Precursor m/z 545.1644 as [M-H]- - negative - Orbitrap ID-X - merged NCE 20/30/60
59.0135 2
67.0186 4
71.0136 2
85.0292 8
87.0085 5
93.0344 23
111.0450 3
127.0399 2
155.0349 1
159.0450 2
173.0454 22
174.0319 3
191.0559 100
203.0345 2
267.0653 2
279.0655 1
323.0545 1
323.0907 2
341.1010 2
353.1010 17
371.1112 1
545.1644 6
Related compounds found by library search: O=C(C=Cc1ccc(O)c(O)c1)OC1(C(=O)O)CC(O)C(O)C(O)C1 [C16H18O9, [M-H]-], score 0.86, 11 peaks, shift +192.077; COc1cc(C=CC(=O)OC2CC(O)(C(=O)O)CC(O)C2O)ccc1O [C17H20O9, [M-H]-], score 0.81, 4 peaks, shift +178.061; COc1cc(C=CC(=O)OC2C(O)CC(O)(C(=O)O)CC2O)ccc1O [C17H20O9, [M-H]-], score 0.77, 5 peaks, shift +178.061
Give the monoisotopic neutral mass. 546.1737
Top-ranked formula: C27H30O12
Precursor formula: C27H29O12-
Annotated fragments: 191.0559 C7H11O6-, 173.0454 C7H9O5-, 93.0344 C6H5O-
Do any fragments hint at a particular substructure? 191.0559 = quinate
Write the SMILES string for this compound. COc1cc(C2Oc3c(OC)cc(C=CC(=O)OC4CC(O)(C(=O)O)CC(O)C4O)cc3C2CO)ccc1O
